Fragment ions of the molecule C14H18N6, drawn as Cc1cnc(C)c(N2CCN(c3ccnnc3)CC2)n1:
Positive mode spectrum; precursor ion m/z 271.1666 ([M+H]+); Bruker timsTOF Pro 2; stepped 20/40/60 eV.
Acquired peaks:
- Small peaks: 81.046 108.058 146.072 148.087 150.103 160.087 161.095
- Mid-size peaks: 80.050 94.053 107.061 122.072 176.119 177.116
- Big peaks: 271.168
